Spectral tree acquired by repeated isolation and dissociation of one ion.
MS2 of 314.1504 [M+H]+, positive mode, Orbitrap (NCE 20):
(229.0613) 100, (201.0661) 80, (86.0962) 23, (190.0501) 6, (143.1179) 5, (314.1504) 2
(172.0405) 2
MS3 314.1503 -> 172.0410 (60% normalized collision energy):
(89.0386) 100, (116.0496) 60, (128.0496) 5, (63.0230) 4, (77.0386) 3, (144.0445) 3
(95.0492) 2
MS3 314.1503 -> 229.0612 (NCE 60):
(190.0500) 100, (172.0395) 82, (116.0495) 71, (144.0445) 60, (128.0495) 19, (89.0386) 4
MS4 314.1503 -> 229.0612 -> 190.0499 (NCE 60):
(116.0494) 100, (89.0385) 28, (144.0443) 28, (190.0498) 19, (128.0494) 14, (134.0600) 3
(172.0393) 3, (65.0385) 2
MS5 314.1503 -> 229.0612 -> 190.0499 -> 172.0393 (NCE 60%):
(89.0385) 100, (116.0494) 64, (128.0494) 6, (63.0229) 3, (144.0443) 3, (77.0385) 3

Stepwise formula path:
C17H20N3O3+ -(C5H11N)-> C12H9N2O3+ -(C2HN)-> C10H8NO3+ -(H2O)-> C10H6NO2+
FORMULA: C17H19N3O3
SMILES: CC1CCN(C(=O)CNC(=O)c2c[nH]c3ccccc3c2=O)C1
